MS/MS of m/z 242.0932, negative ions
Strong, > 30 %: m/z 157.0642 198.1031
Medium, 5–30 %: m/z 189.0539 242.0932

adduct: [M-H]-
candidate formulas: C13H13N3O2 (-1.2 ppm), C10H17ClF3N (+1.3 ppm), C8H14ClN7 (+2.3 ppm), C5H15ClFN7O (-2.4 ppm); 5 CHNOPSFCl formulas within 5 ppm
formula: C13H13N3O2
precursor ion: C13H12N3O2-
fragments: 198.1031 C12H12N3-, 157.0642 C9H7N3-
smiles: O=C(O)C1CCc2nnc(-c3ccccc3)n2C1
instrument: Orbitrap ID-X
collision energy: stepped or merged NCE 20/30/60
